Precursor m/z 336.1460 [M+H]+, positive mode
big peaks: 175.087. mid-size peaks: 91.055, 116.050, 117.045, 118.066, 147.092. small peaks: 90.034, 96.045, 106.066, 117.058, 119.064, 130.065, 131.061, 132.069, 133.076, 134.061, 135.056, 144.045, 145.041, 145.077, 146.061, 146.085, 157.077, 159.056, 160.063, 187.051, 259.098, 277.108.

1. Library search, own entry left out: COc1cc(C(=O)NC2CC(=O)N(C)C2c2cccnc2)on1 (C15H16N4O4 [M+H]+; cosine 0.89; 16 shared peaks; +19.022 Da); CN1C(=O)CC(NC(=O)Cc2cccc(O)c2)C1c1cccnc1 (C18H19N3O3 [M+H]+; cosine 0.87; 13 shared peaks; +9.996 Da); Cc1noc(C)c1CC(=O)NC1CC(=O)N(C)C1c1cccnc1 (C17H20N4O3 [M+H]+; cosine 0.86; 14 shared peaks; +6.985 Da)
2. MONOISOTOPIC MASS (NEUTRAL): 335.1382
3. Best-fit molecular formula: C18H17N5O2
4. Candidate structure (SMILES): Cc1nc(C(=O)NC2CC(=O)N(C)C2c2cccnc2)ccc1C#N
5. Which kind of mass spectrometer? Bruker timsTOF Pro 2
6. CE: 40 eV
7. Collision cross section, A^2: 192.1
